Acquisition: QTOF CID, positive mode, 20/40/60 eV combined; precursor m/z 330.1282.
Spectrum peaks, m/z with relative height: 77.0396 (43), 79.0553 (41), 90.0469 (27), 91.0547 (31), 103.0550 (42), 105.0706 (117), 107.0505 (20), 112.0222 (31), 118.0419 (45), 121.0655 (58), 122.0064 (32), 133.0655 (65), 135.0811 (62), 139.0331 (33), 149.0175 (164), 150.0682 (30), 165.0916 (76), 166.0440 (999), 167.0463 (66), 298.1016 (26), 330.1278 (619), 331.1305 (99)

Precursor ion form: [M+H]+. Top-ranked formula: C17H19N3O2S. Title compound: N-[2-methoxy-1-(3-methoxyphenyl)ethyl]-5-methylthieno[2,3-d]pyrimidin-4-amine. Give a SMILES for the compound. COCC(Nc1ncnc2scc(C)c12)c1cccc(OC)c1.
